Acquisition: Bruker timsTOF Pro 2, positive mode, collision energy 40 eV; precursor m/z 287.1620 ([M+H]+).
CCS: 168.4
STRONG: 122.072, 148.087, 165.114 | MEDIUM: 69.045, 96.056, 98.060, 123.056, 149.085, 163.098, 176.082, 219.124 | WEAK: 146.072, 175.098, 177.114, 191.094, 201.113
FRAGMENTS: 219.124 C11H15N4O+, 165.114 C8H13N4+, 148.087 C8H10N3+, 123.056 C6H7N2O+, 122.072 C6H8N3+
FORMULA: C14H18N6O
GROUPS: amide; aniline nitrogen; piperazine; pyrazole; pyrimidine
SMILES: O=C(CCn1cccn1)N1CCN(c2ncccn2)CC1
